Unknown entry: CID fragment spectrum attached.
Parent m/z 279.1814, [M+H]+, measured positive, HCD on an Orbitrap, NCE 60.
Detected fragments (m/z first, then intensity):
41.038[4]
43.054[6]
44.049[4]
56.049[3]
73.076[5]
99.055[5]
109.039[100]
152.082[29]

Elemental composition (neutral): C14H22N4O2. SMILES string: C(C)C(CC)n1ncc(C(=O)N2CCNC(=O)C2)c1C.
